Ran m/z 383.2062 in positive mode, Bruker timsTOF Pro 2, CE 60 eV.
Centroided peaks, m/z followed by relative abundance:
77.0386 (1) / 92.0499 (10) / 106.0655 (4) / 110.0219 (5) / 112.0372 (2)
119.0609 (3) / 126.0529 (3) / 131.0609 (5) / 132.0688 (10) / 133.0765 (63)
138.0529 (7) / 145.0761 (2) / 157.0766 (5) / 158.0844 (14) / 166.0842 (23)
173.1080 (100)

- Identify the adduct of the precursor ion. [M+H]+
- Possible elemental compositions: C19H25F3N4O (+2.3 ppm), C13H30N6O5S (-2.4 ppm), C18H35FO3S2 (-5.9 ppm), C11H27FN10O2S (-8.9 ppm); 62 CHNOPSFCl formulas within 10 ppm
- What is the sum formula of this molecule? C19H25F3N4O
- Label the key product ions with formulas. 173.1080 C8H14FN2O+; 166.0842 C7H11F3N+; 158.0844 C10H10N2+; 138.0529 C5H7F3N+; 133.0765 C8H9N2+; 131.0609 C8H7N2+; 110.0219 C3H3F3N+; 92.0499 C6H6N+
- Can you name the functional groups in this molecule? amide; tertiary amine; benzene ring; piperidine; imidazole; trifluoromethyl
- SMILES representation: Cn1c(C(C)(C)NC(=O)C2CCCN(CC(F)(F)F)C2)nc2ccccc21
